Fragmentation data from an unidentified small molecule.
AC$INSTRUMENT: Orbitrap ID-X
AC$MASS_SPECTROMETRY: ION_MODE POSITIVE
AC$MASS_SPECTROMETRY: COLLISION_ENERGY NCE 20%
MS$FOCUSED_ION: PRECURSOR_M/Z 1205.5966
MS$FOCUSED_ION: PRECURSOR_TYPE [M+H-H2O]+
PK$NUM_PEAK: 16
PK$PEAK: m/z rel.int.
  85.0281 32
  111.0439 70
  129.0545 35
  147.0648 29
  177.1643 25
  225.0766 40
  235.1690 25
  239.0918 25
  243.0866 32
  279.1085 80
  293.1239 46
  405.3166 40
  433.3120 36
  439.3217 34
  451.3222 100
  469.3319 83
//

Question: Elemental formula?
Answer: C58H94O27
Question: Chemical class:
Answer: Terpene glycosides
Question: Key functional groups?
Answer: ester; alcohol; glycoside
Question: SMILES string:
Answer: CC1OC(OC2C(O)COC(OC3C(C)OC(OC4C(OC(=O)C56CCC(C)(C)CC5C5=CCC7C8(C)CC(O)C(OC9OC(CO)C(O)C(O)C9O)C(C)(CO)C8C(O)CC7(C)C5(C)CC6)OCC(O)C4O)C(O)C3O)C2O)C(O)C(O)C1O
Question: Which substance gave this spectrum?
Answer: Mi-saponin A
Question: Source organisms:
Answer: Madhuca longifolia, Mimusops elengi, Argania spinosa and others
